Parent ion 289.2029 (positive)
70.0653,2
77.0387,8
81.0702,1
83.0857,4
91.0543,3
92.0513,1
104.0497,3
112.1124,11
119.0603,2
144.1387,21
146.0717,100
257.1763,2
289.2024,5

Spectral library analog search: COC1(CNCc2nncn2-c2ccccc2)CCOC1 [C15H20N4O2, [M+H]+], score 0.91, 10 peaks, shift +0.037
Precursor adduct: [M+H]+
Anyone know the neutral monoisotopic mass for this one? 288.1950
What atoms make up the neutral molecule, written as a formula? C16H24N4O
What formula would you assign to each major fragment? 146.0717 C8H8N3+; 144.1387 C8H18NO+; 112.1124 C7H14N+
Structural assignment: COC(CNCc1nncn1-c1ccccc1)CC(C)C
Substance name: (2-methoxy-4-methylpentyl)[(4-phenyl-4H-1,2,4-triazol-3-yl)methyl]amine
Instrument: Bruker timsTOF Pro 2
Collision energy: 20/40/60 eV combined
Collision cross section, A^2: 172.5
